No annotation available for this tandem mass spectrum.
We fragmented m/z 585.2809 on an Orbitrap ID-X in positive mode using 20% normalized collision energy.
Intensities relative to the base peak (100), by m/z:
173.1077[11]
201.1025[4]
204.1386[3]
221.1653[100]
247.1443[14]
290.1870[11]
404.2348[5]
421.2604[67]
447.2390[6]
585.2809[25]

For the [M+H]+ case the neutral comes to 585.2809 - 1.0073 = 584.2736 Da.
formula_candidates=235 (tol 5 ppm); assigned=C32H36N6O5; error=-1.9 ppm; rdbe=18
Observed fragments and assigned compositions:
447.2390 C26H31N4O3+, loss of C6H6N2O2
421.2604 C25H33N4O2+, loss of C7H4N2O3
404.2348 C25H30N3O2+, loss of C7H7N3O3
290.1870 C16H24N3O2+, loss of C16H13N3O3
247.1443 C14H19N2O2+, loss of C18H18N4O3
221.1653 C13H21N2O+, loss of C19H16N4O4
173.1077 C11H13N2+, loss of C21H24N4O5
Record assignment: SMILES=COc1ccc(C2(CNC(=O)C(C)(Cc3c[nH]c4ccccc34)NC(=O)Nc3ccc([N+](=O)[O-])cc3)CCCCC2)nc1; formula=C32H36N6O5
